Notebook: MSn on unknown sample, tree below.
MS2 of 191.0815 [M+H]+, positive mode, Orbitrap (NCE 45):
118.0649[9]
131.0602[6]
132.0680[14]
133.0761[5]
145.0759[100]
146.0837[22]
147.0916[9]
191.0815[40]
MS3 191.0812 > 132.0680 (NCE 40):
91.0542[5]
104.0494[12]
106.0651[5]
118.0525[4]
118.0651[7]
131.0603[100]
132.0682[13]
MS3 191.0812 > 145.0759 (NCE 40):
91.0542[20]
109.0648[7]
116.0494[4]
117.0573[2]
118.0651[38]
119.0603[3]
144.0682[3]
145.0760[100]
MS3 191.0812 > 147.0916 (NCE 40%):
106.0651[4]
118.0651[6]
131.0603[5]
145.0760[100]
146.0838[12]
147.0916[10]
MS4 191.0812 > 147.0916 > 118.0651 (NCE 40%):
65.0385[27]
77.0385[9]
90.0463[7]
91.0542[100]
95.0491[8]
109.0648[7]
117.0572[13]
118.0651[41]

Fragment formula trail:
C10H11N2O2+ -(C2H3O2)-> C8H8N2+
C10H11N2O2+ -(CH2O2)-> C9H9N2+
C10H11N2O2+ -(CO2)-> C9H11N2+ -(CH3N)-> C8H8N+
{"formula": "C10H10N2O2", "smiles": "Cc1ccc2ncn(CC(=O)O)c2c1"}
